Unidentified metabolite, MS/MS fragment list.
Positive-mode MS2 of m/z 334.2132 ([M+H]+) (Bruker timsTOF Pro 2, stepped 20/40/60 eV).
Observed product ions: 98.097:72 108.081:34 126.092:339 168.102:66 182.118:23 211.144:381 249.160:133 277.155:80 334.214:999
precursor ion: C18H28N3O3+
fragments: 277.155 C15H21N2O3+; 249.160 C14H21N2O2+; 211.144 C11H19N2O2+; 126.092 C7H12NO+; 98.097 C6H12N+
formula: C18H27N3O3
groups: amide, alcohol, tertiary amine, piperidine
smiles: O=C(NC1CC1)C(O)C1CCN(Cc2noc3c2CCCC3)CC1
